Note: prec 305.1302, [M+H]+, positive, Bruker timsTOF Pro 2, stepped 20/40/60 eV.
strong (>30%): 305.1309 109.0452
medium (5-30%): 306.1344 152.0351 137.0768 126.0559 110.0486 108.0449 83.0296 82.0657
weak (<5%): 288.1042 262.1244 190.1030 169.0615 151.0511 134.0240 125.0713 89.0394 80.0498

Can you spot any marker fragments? 109.0452 = fluorobenzyl. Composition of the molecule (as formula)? C16H17FN2O3. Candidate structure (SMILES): Cn1cc(C(N)=O)cc1C(=O)OCCCc1ccc(F)cc1.
